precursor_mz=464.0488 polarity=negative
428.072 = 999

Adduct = [M+Cl]-
Neutral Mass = 429.0793
Formula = C18H18F3N3O2S2
Fragments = 428.072 C18H17F3N3O2S2-
Smiles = Cc1nn(CCNS(=O)(=O)c2cccc(C(F)(F)F)c2)c(C)c1-c1ccsc1
Instrument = Orbitrap ID-X
Collision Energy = NCE 15%
